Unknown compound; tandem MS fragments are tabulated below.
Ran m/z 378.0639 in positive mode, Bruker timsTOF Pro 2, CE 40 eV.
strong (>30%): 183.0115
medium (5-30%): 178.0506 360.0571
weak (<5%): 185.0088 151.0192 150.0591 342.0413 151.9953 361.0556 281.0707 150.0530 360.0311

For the [M+H]+ case the neutral comes to 378.0639 - 1.0073 = 377.0566 Da.
153 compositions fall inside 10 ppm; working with C17H15NO7S (-0.8 ppm; RDBE 11).
Main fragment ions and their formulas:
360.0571 C17H14NO6S+, loss of water (H2O)
183.0115 C8H7O3S+, loss of C9H9NO4
178.0506 C9H8NO3+, loss of C8H8O4S
Fragment-to-structure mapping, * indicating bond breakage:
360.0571 *C(=O)c1cc2c(cc1NC(=O)c1ccccc1S(C)(=O)=O)OCCO2
183.0115 *C(=O)c1ccccc1S(C)(=O)=O
We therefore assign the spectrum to CS(=O)(=O)c1ccccc1C(=O)Nc1cc2c(cc1C(=O)O)OCCO2, a compound of formula C17H15NO7S.
